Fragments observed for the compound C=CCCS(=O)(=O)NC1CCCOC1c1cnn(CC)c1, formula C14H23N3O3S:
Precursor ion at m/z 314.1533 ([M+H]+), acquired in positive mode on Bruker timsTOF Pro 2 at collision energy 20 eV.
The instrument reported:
97.077 29
98.060 100
99.081 20
112.076 3
114.055 4
120.012 4
126.092 5
137.096 9
151.111 7
154.123 5
179.119 62
188.074 3
195.138 44
200.075 16
218.085 39
314.155 89
